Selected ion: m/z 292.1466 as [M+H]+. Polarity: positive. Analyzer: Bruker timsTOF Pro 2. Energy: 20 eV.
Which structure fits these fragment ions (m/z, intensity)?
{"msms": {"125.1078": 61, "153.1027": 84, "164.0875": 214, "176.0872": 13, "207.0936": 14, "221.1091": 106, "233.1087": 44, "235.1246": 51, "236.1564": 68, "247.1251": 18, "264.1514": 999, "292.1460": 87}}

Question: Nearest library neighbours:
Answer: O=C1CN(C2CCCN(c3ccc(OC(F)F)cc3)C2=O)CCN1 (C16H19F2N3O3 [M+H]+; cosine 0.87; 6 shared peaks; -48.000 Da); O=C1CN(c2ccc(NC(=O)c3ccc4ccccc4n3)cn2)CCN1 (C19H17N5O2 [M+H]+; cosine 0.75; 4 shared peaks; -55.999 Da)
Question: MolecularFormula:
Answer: C15H18FN3O2
Question: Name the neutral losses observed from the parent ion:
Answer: CO (carbon monoxide) to 264.1514
Question: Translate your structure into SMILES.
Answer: O=C1CN(C2CCCN(c3ccccc3F)C2=O)CCN1
